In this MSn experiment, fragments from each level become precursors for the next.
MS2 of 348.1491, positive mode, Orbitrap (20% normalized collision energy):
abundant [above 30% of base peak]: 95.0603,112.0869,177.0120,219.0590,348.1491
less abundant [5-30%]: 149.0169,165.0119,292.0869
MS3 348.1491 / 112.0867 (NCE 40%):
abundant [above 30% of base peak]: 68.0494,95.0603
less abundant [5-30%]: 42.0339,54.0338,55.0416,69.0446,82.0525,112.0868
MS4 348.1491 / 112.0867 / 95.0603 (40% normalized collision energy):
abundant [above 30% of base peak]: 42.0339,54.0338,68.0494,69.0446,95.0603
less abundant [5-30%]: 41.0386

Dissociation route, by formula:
C16H22N5O2S+, minus C11H12N2O2S gives C5H10N3+, minus H3N gives C5H7N2+
ADDUCT: [M+H]+
FORMULA: C16H21N5O2S
SMILES: CCCCNc1cc(C#N)ccc1S(=O)(=O)NCCc1cn[nH]c1
